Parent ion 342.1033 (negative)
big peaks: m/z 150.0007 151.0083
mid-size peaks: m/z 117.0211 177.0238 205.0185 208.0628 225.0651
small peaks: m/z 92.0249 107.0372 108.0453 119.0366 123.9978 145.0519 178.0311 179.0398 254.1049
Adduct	[M-H]-
Neutral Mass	343.1103
Formula	C16H17N5O2S
Fragments	205.0185 C8H5N4OS-; 179.0398 C7H7N4S-; 177.0238 C7H5N4S-; 151.0083 C5H3N4S-; 117.0211 C5HN4-
Smiles	CCOc1ccccc1NC(=O)C(C)Sc1ncnc2[nH]cnc12
Instrument	Bruker timsTOF Pro 2
Collision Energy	40 eV
Ccs	175.4
